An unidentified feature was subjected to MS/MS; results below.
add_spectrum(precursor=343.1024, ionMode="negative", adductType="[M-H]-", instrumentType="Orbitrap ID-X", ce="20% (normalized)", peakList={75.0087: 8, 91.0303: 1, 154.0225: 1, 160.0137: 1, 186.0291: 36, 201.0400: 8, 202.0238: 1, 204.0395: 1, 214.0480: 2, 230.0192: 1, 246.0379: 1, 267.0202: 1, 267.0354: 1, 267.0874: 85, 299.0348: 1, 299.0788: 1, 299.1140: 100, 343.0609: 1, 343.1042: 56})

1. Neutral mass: 344.1096
2. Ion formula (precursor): C14H14F3N4O3-
3. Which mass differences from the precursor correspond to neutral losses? CO2 (carbon dioxide) to 299.1140
4. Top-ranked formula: C14H15F3N4O3
5. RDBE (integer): 8
6. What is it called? 3-(methoxymethyl)-1-[2-(trifluoromethyl)pyrazolo[1,5-a]pyrazin-4-yl]pyrrolidine-3-carboxylic acid
7. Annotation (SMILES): COCC1(C(=O)O)CCN(c2nccn3nc(C(F)(F)F)cc23)C1
